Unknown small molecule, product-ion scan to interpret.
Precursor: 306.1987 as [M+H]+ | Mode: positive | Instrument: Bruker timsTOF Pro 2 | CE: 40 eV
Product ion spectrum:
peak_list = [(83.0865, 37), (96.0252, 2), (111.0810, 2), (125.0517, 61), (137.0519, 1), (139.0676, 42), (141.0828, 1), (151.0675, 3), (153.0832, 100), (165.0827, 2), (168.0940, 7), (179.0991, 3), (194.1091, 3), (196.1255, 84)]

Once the [M+H]+ adduct is accounted for, M = 306.1987 - 1.0073 = 305.1914 Da.
Accurate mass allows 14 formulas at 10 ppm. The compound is C17H24FN3O (+3.5 ppm, 7 rings plus double bonds).
Peak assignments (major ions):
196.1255 C10H15FN3+, loss of C7H10O
153.0832 C8H10FN2+, loss of C9H15NO
139.0676 C7H8FN2+, loss of C10H17NO
125.0517 C6H6FN2+, loss of C11H19NO
83.0865 C6H11+, loss of C11H14FN3O
Fragment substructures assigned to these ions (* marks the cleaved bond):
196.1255 *N1CCCN(c2cccc(F)n2)CC1
83.0865 *CC1CCCC1
What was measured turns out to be O=C(CC1CCCC1)N1CCCN(c2cccc(F)n2)CC1, i.e. C17H24FN3O.
